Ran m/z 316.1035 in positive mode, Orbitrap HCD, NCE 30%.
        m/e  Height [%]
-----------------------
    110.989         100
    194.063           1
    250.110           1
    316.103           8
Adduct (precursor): [M+H]+. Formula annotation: C14H21NO3S2. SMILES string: CC(C)CS(=O)(=O)C1CCCN(C(=O)c2ccsc2)C1.
